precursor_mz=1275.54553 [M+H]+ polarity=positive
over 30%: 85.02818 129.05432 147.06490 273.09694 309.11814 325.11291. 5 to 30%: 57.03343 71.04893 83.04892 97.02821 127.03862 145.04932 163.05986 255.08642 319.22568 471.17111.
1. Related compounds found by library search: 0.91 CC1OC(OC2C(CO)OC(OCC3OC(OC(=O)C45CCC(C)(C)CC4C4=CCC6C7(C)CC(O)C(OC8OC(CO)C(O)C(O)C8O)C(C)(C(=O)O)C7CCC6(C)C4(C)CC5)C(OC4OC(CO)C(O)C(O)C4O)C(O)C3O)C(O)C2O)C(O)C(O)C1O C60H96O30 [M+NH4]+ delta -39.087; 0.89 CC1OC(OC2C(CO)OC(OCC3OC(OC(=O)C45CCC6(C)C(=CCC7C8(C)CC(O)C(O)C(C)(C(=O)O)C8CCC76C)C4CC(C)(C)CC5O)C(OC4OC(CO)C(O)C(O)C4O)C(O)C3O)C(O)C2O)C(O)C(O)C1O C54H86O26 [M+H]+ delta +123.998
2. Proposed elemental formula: C56H90O32
3. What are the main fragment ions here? 147.06490 C6H11O4+, 129.05432 C6H9O3+, 85.02818 C4H5O2+
4. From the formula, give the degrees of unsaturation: 12
5. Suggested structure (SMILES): C=C1CC23CCC4C(C)(C(=O)OC5OC(CO)C(O)C(OC6OC(CO)C(O)C(O)C6O)C5OC5OC(C)C(O)C(O)C5O)CCCC4(C)C2CCC1(OC1OC(CO)C(O)C(OC2OC(CO)C(O)C(O)C2O)C1OC1OC(CO)C(O)C(O)C1O)C3
6. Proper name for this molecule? Rebaudioside n
7. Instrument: Orbitrap ID-X, MSn scans merged into one pseudo-MS2
8. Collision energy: merged NCE 15/20/40/60
